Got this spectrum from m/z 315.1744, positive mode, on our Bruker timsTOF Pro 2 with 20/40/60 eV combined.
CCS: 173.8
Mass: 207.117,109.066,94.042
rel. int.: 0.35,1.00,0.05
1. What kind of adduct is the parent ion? [M+H]+
2. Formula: C15H26N2O3S
3. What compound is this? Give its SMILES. CCc1ccc(CN2CCCC(CN(C)S(C)(=O)=O)C2)o1
